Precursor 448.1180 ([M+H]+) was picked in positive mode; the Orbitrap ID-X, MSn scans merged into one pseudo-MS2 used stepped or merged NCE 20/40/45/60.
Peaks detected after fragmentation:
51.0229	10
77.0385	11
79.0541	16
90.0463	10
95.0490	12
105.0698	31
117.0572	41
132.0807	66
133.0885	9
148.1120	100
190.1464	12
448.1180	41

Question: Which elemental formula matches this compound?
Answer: C21H25N3O2S3
Question: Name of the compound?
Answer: 1-(2,3-DIMETHYLPHENYL)-4-{[2-METHYL-5-(2-METHYL-1,3-THIAZOL-4-YL)THIOPHEN-3-YL]SULFONYL}PIPERAZINE
Question: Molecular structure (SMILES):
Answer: Cc1nc(-c2cc(S(=O)(=O)N3CCN(c4cccc(C)c4C)CC3)c(C)s2)cs1
